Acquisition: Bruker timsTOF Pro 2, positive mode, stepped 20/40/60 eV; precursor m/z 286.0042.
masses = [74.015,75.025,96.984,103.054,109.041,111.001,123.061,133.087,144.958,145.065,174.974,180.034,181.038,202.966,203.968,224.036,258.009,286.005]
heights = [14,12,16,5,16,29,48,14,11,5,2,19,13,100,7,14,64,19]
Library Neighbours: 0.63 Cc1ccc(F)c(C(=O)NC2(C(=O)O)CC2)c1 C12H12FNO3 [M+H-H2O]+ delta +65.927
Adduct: [M+H-H2O]+
Formula: C12H11Cl2NO4
Groups: carboxylic acid; amide; methoxy; benzene ring; aryl chloride
Smiles: COc1c(Cl)cc(C(=O)NC2(C(=O)O)CC2)cc1Cl
Name: 1-(3,5-dichloro-4-methoxybenzamido)cyclopropane-1-carboxylic acid
